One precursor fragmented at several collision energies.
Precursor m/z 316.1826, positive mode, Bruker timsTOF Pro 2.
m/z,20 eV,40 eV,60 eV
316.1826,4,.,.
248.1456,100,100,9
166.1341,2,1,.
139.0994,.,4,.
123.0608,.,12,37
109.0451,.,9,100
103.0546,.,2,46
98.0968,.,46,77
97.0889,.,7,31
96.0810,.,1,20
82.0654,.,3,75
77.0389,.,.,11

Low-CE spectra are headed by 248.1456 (C15H19FNO+); high-CE spectra are headed by 109.0451 (C7H6F+).
What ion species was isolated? [M+H]+. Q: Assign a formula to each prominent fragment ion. 248.1456 C15H19FNO+, 123.0608 C8H8F+, 109.0451 C7H6F+, 103.0546 C8H7+, 98.0968 C6H12N+, 97.0889 C6H11N+, 96.0810 C6H10N+, 82.0654 C5H8N+. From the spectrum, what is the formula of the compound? C18H22FN3O. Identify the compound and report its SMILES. O=C(CCc1ccccc1F)N1CCCCC1Cn1cccn1.
